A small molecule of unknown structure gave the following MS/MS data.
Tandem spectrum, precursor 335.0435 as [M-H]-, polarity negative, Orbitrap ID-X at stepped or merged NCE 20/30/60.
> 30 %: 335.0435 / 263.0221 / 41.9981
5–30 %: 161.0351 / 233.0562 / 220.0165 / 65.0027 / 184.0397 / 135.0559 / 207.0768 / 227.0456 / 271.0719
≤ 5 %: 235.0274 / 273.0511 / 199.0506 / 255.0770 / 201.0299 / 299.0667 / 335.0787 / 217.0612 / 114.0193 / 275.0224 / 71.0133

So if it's [M-H]-, the molecule itself is 335.0435 + 1.0073 = 336.0508 Da.
Accurate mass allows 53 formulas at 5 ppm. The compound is C15H13ClN2O5 (-1.6 ppm, 10 rings plus double bonds).
Fragment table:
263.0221 C12H8ClN2O3-, loss of C3H4O2
233.0562 C11H9N2O4-, loss of C4H3ClO
220.0165 C11H7ClNO2-, loss of C4H5NO3
207.0768 C10H11N2O3-, loss of C5HClO2
184.0397 C11H6NO2-, loss of C4H6ClNO3
161.0351 C8H5N2O2-, loss of C7H7ClO3
135.0559 C7H7N2O-, loss of C8H5ClO4
65.0027 C4HO-, loss of C11H11ClN2O4
41.9981 CNO-, loss of C14H12ClNO4; cyanate
Formula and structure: C15H13ClN2O5; c1cc(NC(=O)c2ccc(Cl)o2)ccc1C(=O)NCCC(=O)O
